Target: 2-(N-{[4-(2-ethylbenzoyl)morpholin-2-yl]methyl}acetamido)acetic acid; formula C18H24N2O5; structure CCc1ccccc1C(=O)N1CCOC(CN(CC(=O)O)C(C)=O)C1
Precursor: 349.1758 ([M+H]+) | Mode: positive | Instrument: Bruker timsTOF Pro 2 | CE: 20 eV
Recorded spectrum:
105.0714 3
133.0655 100
171.1129 8
199.1083 16
261.1597 4
307.1675 20
331.1674 2
349.1760 11
CCS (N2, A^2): 179.2
